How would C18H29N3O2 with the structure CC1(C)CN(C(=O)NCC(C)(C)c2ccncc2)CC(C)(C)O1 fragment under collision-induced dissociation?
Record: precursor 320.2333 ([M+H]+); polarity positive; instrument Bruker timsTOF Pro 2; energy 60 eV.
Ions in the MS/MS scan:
Big peaks at m/z 106.0660, 107.0736, 122.0972.
Mid-size peaks at m/z 120.0813, 121.0892, 73.0657, 134.0970, 119.0734, 98.0605, 119.0611, 118.0659, 177.1030, 79.0425.
Small peaks at m/z 80.0501, 91.0546, 92.0497, 126.1277.
Collision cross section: 182.2
